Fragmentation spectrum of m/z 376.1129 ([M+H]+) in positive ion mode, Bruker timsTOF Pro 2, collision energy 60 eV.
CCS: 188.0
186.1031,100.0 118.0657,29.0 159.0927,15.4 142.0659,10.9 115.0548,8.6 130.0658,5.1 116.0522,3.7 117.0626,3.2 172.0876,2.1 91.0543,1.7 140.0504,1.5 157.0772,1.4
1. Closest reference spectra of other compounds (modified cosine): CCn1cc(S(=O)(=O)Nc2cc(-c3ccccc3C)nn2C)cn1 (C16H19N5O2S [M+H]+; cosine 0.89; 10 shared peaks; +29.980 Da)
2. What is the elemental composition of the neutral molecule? C18H18FN3O3S
3. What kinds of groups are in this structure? methoxy; sulfonamide; benzene ring; pyrazole; aryl fluoride
4. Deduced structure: COc1ccc(S(=O)(=O)Nc2cc(-c3ccccc3C)nn2C)cc1F
